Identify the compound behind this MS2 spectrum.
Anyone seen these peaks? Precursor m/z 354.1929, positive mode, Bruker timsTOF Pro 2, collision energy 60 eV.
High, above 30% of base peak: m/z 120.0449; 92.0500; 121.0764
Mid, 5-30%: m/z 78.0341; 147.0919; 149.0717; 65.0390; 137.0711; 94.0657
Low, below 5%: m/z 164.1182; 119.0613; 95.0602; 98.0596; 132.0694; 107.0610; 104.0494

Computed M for [M+H]+: 354.1929 - 1.0073 = 353.1856
Mass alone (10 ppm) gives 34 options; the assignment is C19H23N5O2, error +1.3 ppm, RDBE 11.
Formulas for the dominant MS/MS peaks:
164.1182 C9H14N3+, loss of C10H10N2O2
149.0717 C8H9N2O+, loss of C11H15N3O
147.0919 C9H11N2+, loss of C10H13N3O2
137.0711 C7H9N2O+, loss of C12H15N3O
121.0764 C7H9N2+, loss of C12H15N3O2
120.0449 C7H6NO+, loss of C12H18N4O
94.0657 C6H8N+, loss of C13H16N4O2
92.0500 C6H6N+, loss of C13H18N4O2
78.0341 C5H4N+, loss of C14H20N4O2
Assign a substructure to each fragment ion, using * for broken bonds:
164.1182 *N1CCN(c2ccccn2)CC1
149.0717 *CNC(=O)c1ccc(C)nc1
147.0919 *CCN(CC*)c1ccccn1
137.0711 *NC(=O)c1ccc(C)nc1
Conclusion: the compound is Cc1ccc(C(=O)NCCC(=O)N2CCN(c3ccccn3)CC2)cn1, formula C19H23N5O2.
